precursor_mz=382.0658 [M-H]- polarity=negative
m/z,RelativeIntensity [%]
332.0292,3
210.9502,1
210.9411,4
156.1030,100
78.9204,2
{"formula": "C17H22BrNO4", "groups": "carboxylic acid, amide, methoxy, benzene ring, piperidine, aryl bromide", "smiles": "COc1ccc(Br)cc1CC(=O)N1CCCC(CCC(=O)O)C1", "instrument": "Bruker timsTOF Pro 2", "collision_energy": "40 eV", "ccs": "188.1"}
